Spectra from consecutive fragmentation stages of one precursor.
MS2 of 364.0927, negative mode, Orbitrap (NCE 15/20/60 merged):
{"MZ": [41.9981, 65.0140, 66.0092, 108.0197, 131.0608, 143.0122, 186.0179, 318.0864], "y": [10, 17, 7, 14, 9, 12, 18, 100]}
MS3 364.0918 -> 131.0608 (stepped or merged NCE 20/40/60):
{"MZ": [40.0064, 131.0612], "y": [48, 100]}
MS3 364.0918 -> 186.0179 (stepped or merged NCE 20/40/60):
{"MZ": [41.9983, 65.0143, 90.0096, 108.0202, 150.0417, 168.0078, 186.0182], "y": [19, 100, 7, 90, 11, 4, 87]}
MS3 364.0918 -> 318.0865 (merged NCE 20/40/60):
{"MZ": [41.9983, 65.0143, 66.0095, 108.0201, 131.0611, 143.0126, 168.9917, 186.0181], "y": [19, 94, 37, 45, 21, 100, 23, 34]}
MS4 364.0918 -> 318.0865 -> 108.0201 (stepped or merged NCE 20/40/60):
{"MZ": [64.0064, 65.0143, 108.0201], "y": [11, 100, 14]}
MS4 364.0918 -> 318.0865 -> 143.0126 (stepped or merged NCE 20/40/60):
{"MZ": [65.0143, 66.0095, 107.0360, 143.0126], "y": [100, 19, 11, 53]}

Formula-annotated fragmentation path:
C14H15ClN7O3- -(C6H8ClN5O3)-> C8H7N2-
C14H15ClN7O3- -(C9H10N2O2)-> C5H5ClN5O-
C14H15ClN7O3- -(CH2O2)-> C13H13ClN7O- -(C9H9N3O)-> C4H4ClN4-
ADDUCT	[M+HCOO]-
FORMULA	C13H14ClN7O
CLASS	Pyrazines
SMILES	NC(=NCc1ccccc1)NC(=O)c1nc(Cl)c(N)nc1N
NAME	Benzamil
